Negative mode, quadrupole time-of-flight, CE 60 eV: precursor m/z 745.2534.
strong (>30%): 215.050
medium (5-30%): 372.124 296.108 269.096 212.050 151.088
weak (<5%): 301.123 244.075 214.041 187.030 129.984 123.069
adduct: [2M-H]-
neutral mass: 373.1308
formula: C15H23N3O6S
rdbe: 6
smiles: COCC1(C(=O)O)CCCN1S(=O)(=O)c1cnn(C2CCOCC2)c1
